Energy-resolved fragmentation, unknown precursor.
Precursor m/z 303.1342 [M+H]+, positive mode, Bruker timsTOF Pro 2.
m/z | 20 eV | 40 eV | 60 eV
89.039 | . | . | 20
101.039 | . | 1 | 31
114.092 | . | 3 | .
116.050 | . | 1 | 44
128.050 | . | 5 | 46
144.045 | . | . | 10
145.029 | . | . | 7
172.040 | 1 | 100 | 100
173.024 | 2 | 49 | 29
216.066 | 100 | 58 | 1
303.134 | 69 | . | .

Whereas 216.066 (C12H10NO3+) is the most intense fragment under gentle conditions, 172.040 (C10H6NO2+) prevails under harsh ones.
- Which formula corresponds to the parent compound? C16H18N2O4
- Suggested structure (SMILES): O=C(NCCN1CCOCC1)c1cc2ccccc2oc1=O
- Assigned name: N-[2-(morpholin-4-yl)ethyl]-2-oxo-2H-chromene-3-carboxamide
